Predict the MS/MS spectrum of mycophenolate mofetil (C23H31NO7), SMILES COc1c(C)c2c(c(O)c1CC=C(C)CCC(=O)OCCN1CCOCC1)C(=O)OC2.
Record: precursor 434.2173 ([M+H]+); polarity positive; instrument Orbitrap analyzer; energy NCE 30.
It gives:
114.0910	100	C6H12NO+
132.1015	4	C6H14NO2+
195.0647	4	C10H11O4+
207.0647	4	C11H11O4+
285.1116	9	C17H17O4+
434.2163	4	C23H32NO7+
